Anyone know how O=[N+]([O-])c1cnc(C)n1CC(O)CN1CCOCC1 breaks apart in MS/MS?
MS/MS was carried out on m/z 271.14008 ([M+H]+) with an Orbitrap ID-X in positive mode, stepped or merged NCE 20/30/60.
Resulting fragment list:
strong (>30%): 144.10164 [C7H14NO2+] 100.07542 [C5H10NO+]
medium (5-30%): 271.14042 [C11H19N4O4+] 70.06490 [C4H8N+] 56.04935 [C3H6N+]
weak (<5%): 142.08598 [C7H12NO2+] 126.09108 [C7H12NO+] 98.05977 [C5H8NO+] 72.08054 [C4H10N+]
